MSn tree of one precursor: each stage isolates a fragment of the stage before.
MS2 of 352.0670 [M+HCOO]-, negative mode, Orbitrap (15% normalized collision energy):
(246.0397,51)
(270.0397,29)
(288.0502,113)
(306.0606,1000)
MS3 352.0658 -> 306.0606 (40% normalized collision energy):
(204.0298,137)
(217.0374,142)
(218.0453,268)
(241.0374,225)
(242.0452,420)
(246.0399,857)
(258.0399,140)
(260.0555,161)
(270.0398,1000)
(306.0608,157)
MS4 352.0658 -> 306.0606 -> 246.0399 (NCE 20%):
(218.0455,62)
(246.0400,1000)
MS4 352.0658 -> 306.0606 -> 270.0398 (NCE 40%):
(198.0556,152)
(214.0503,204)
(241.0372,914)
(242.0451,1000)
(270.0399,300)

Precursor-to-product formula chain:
C15H14NO9- -(CH2O2)-> C14H12NO7- -(C2H4O2)-> C12H8NO5-
C15H14NO9- -(CH2O2)-> C14H12NO7- -(H4O2)-> C14H8NO5-
Elemental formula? C14H13NO7. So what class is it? Organoheterocyclic compounds > Quinolines and derivatives > Benzoquinolines. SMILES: O=C1NC2C(=CC(O)C(O)C2O)c2cc3c(c(O)c21)OCO3. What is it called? Narciclasine. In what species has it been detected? Hymenocallis littoralis, Lycoris sanguinea, Lycoris radiata, among others.
